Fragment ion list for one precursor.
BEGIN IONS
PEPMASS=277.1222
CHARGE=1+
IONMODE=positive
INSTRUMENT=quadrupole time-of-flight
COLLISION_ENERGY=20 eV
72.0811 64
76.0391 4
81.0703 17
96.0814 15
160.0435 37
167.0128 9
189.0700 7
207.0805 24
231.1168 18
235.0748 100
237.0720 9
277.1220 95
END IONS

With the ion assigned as [M+H]+, the free molecule has mass 277.1222 - 1.0073 = 276.1149.
27 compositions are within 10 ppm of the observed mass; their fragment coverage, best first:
C11H20N2O4S +2.0 ppm, 97%
C12H13FN6O +5.2 ppm, 91%
C8H18F2N2O6 +5.9 ppm, 76%
The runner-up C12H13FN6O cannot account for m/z 231.1168, which C11H20N2O4S explains as C10H19N2O2S+.
With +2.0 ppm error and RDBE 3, C11H20N2O4S fits the fragments better than the alternatives.
Sub-formulas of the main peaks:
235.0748 C8H15N2O4S+, loss of propene (C3H6)
231.1168 C10H19N2O2S+, loss of formic acid (or H2O + CO) (CH2O2)
207.0805 C7H15N2O3S+, loss of C4H6O
160.0435 C6H10NO2S+, loss of C5H11NO2
96.0814 C6H10N+, loss of C5H11NO4S
81.0703 C6H9+, loss of C5H12N2O4S
72.0811 C4H10N+, loss of C7H11NO4S
Bond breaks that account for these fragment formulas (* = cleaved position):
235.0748 *N(CC(=O)O)S(=O)(=O)N1CC2CCC1C2
231.1168 *CN(C(C)C)S(=O)(=O)N1CC2CCC1C2
160.0435 *S(=O)(=O)N1CC2CCC1C2
96.0814 *N1CC2CCC1C2
Spectrum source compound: CC(C)N(CC(=O)O)S(=O)(=O)N1CC2CCC1C2, C11H20N2O4S.
